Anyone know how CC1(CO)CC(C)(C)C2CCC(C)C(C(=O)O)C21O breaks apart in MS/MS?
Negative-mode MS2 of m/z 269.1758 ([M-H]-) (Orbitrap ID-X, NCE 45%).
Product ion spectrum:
[(151.1126,14)(C10H15O-)  (179.1437,59)(C12H19O-)  (195.1748,14)(C13H23O-)  (239.1643,100)(C14H23O3-)  (269.1745,3)(C15H25O4-)]
